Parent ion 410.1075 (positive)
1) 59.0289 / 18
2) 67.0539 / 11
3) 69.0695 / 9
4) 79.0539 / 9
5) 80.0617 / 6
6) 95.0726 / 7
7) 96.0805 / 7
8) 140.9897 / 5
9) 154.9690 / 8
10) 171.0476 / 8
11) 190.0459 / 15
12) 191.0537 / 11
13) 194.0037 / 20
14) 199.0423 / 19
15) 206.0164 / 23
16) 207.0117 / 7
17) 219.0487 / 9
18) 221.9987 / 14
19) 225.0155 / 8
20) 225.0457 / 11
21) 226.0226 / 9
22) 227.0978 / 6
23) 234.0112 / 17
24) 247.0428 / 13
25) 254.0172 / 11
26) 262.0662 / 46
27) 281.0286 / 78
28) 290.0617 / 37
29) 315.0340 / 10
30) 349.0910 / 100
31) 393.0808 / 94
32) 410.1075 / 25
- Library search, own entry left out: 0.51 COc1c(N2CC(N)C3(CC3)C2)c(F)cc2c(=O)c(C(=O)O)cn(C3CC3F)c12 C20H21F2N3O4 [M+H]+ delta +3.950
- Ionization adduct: [M+H]+
- Theoretical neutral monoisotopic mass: 409.1005
- Which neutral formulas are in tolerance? C19H18ClF2N3O3 (-0.6 ppm), C16H21F2NO7S (-1.1 ppm), C13H21F5N3O2PS (-2.4 ppm), C21H17FN3O3P (+2.6 ppm); 99 CHNOPSFCl formulas within 5 ppm
- Which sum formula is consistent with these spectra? C19H18ClF2N3O3
- Main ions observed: 393.0808 C19H16ClF2N2O3+; 349.0910 C18H16ClF2N2O+; 315.0340 C13H10ClF2N2O3+; 281.0286 C13H8ClF2N2O+; 226.0226 C11H7ClF2N+; 69.0695 C5H9+; 67.0539 C5H7+; 59.0289 C3H4F+
- Putative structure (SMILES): NC1CN(c2c(F)cc3c(=O)c(C(=O)O)cn(C4CC4F)c3c2Cl)CC12CC2
- Substance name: Sitafloxacin
- Which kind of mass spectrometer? Orbitrap ID-X
- Which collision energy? stepped or merged NCE 20/30/60
